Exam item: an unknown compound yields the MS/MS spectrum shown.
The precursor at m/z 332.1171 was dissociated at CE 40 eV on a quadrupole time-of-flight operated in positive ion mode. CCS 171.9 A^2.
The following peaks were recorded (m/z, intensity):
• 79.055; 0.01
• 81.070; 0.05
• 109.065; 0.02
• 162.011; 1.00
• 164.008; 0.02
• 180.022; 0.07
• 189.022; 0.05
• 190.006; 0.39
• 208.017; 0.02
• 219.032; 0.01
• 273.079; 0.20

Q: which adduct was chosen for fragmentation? [M+H]+. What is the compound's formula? C17H18ClN3O2. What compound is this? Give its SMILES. NC(=O)CC1CCCCN1C(=O)c1nc2ccccc2cc1Cl.
